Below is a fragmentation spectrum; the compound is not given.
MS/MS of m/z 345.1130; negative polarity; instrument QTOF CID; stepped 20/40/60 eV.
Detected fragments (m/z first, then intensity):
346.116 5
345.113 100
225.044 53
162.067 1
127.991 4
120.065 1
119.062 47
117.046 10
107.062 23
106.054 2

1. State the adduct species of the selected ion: [M-H]-
2. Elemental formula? C17H19ClN4O2
3. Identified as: 3-chloro-2-(cyclopropylmethoxy)-5-[2-(1H-imidazol-2-yl)pyrrolidine-1-carbonyl]pyridine
4. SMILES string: O=C(c1cnc(OCC2CC2)c(Cl)c1)N1CCCC1c1ncc[nH]1
